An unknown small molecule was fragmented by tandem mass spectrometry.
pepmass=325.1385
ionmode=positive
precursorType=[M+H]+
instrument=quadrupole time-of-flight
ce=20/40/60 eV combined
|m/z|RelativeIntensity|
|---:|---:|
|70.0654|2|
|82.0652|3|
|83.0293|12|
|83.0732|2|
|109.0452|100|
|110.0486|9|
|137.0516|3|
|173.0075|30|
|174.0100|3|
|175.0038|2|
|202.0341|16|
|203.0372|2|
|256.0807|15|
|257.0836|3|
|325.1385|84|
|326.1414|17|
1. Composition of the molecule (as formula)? C16H21FN2O2S
2. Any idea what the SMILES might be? O=S(=O)(c1cc(C)cc(F)c1)N1CCC(N2CC=CC2)CC1
